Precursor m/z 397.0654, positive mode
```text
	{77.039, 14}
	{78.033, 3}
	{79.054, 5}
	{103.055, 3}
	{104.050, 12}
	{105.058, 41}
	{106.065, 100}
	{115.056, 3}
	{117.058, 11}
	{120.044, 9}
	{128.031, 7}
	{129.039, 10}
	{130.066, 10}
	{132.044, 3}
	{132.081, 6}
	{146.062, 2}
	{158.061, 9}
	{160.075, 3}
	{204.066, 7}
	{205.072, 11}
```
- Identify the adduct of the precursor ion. [M+H]+
- Neutral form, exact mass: 396.0591
- Chemical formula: C17H14F2N2O5S
- Resolved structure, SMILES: O=C(O)C1CC(=O)N(c2ccc(S(=O)(=O)Nc3c(F)cccc3F)cc2)C1
- Which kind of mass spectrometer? Bruker timsTOF Pro 2
- CE: 60 eV
- Collision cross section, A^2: 191.7
